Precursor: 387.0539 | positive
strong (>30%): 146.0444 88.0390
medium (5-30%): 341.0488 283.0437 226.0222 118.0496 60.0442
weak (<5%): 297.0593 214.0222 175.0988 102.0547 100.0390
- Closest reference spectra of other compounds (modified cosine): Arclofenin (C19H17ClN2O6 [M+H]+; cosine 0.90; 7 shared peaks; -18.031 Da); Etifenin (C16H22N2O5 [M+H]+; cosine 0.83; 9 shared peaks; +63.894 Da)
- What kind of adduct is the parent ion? [M+H]+
- Neutral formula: C15H19BrN2O5
- Deduce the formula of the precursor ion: C15H20BrN2O5+
- Identify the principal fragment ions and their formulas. 226.0222 C10H13BrN+, 146.0444 C5H8NO4+, 88.0390 C3H6NO2+
- Inferred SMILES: Cc1cc(C)c(NC(=O)CN(CC(=O)O)CC(=O)O)c(C)c1Br
- Substance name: Mebrofenin
- MS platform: Orbitrap ID-X
- Which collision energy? NCE 30%
